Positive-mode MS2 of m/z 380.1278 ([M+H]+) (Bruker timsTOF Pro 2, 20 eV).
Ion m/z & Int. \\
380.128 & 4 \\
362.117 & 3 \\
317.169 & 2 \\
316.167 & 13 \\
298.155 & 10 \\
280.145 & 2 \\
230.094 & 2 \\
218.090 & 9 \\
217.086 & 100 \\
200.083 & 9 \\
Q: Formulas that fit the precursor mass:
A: C15H15F2N7O3 (+0.2 ppm), C13H17F4N7S (+0.8 ppm), C17H21N3O5S (+0.9 ppm), C20H18ClN5O (+1.4 ppm), C21H13N7O (+6.2 ppm); 120 CHNOPSFCl formulas within 10 ppm
Q: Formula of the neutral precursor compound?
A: C17H21N3O5S
Q: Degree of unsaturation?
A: 9
Q: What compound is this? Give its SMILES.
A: Cn1cc(C(=O)O)c(-c2ccc(NS(=O)(=O)CC3CCCCO3)cc2)n1
